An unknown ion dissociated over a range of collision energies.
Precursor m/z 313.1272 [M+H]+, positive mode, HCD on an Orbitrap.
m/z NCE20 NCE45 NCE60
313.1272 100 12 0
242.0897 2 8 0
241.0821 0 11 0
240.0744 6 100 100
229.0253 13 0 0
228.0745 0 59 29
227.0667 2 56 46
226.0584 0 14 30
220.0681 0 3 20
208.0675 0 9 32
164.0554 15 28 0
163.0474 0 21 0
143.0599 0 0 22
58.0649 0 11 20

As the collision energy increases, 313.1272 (C14H16F3N4O+) gives way to 240.0744 (C11H9F3N3+) as the dominant ion.
Assign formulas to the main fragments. 240.0744 C11H9F3N3+; 228.0745 C10H9F3N3+; 226.0584 C10H7F3N3+; 220.0681 C11H8F2N3+; 208.0675 C10H8F2N3+; 143.0599 C9H7N2+; 58.0649 C3H8N+. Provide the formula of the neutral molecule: C14H15F3N4O. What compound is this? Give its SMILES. CCNC(=O)CN(C)c1nc(C(F)(F)F)nc2ccccc12.
